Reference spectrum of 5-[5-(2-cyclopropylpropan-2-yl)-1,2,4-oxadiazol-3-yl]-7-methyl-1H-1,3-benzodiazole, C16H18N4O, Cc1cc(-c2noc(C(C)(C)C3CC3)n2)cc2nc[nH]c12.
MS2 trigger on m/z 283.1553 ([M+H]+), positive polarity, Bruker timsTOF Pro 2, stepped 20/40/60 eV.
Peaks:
mass/charge, Int.
283.156, 1.00
158.072, 0.63
174.067, 0.23
131.059, 0.12
253.109, 0.09
173.083, 0.08
132.068, 0.05
104.050, 0.03
157.064, 0.03
156.056, 0.03
143.049, 0.02
241.109, 0.02
